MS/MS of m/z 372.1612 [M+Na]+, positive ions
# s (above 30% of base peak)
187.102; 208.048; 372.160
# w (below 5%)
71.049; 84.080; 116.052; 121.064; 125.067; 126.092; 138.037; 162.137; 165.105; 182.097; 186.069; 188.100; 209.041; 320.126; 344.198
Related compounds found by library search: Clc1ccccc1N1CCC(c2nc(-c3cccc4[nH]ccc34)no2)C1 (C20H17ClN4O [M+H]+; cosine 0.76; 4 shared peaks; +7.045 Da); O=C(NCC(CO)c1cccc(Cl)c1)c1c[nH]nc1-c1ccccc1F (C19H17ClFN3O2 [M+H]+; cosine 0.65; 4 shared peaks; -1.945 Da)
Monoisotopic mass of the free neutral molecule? 349.1714
Possible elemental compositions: C19H25ClFN3 (-0.4 ppm), C17H21F2N5O (+1.6 ppm), C18H30Cl2FN (-5.6 ppm), C14H27F4NO2S (+6.1 ppm), C17H26F3NOS (+9.3 ppm); 38 CHNOPSFCl formulas within 10 ppm
What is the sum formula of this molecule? C17H21F2N5O
Neutral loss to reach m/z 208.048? C7H14F2N2
Structural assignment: O=C(Nc1ccn(-c2ccccc2)n1)NC1CCN(CC(F)F)CC1
MS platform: Bruker timsTOF Pro 2
CE: 20/40/60 eV combined
CCS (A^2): 190.7
